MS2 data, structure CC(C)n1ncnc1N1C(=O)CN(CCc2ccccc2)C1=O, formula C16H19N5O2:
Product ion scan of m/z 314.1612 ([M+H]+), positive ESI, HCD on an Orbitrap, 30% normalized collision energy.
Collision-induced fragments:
Ion m/z | Height % | Annotation
----- | ----- | -----
272.1144 | 63.3 | C13H14N5O2+
197.0918 | 23.2 | 
134.0960 | 100.0 | C9H12N+
111.0297 | 20.7 | C3H3N4O+
105.0694 | 21.0 | C8H9+
